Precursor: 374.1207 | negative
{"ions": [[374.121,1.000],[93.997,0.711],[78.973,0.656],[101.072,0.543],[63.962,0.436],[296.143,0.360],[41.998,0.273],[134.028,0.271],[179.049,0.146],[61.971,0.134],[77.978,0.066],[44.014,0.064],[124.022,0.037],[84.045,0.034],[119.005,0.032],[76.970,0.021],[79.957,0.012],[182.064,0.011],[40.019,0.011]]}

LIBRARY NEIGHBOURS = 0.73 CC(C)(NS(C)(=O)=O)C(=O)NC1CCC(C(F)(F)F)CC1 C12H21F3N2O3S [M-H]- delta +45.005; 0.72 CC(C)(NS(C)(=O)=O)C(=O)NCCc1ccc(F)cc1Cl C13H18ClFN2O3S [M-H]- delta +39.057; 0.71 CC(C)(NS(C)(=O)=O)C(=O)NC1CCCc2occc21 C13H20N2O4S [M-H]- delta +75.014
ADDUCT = [M-H]-
FORMULA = C15H25N3O4S2
DIAGNOSTIC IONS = 41.998 = cyanate
SMILES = O=S(C)(=O)NC(C)(C)C(=O)NCC(c1cccs1)N1CCOCC1
INSTRUMENT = Orbitrap ID-X, MSn scans merged into one pseudo-MS2
COLLISION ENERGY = merged NCE 20/40/45/60
